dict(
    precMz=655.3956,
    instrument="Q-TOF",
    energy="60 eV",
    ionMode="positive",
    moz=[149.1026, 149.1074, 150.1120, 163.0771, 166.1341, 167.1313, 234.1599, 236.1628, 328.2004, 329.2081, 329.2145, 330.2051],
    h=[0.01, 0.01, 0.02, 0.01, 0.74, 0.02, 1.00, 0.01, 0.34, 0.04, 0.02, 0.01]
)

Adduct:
[2M+H]+
Monoisotopic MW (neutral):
327.1947
Anyone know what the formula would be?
C19H25N3O2
Give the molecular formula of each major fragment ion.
328.2004 C19H26N3O2+; 234.1599 C13H20N3O+; 166.1341 C9H16N3+
Double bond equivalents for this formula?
9
Deduced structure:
Cc1cc(C2CCCN(C(=O)CCCOc3ccccc3)C2)n[nH]1
